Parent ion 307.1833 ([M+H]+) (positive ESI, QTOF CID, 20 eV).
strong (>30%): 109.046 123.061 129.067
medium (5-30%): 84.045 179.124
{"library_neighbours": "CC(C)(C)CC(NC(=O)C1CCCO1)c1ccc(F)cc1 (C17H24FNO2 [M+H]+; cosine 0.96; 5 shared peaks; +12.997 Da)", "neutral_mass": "306.1744", "formula": "C17H23FN2O2", "diagnostic_ions": "109.046 = fluorobenzyl", "name": "N-[1-(4-fluorophenyl)-3,3-dimethylbutyl]-5-oxopyrrolidine-2-carboxamide", "smiles": "CC(C)(C)CC(NC(=O)C1CCC(=O)N1)c1ccc(F)cc1"}
